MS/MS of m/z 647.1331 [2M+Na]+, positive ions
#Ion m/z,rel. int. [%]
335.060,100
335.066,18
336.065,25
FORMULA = C14H11F3N2O3
INSTRUMENT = Bruker timsTOF Pro 2
COLLISION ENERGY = 20 eV
CCS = 230.2
